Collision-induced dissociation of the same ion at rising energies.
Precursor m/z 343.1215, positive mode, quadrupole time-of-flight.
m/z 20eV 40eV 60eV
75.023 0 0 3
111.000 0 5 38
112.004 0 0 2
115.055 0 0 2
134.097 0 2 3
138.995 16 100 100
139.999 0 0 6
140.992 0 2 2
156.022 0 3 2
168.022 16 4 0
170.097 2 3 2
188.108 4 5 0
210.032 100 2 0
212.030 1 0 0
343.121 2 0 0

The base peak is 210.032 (C10H9ClNO2+) when the collision energy is low and 138.995 (C7H4ClO+) when it is high.
1. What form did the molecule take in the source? [M+H]+
2. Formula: C19H19ClN2O2
3. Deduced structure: O=C(CCNC(=O)c1ccccc1Cl)Nc1ccc2c(c1)CCC2
